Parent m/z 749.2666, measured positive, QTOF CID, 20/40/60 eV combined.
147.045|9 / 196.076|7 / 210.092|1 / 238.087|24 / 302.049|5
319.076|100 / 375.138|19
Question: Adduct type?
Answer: [2M+H]+
Question: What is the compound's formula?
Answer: C19H22N2O4S
Question: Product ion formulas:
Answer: 302.049 C15H12NO4S+; 238.087 C15H12NO2+; 196.076 C13H10NO+; 147.045 C9H7O2+
Question: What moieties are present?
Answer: amide; sulfonamide; benzene ring
Question: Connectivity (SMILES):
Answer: CC(C)(C)NS(=O)(=O)c1cccc(NC(=O)c2ccc3c(c2)CCO3)c1
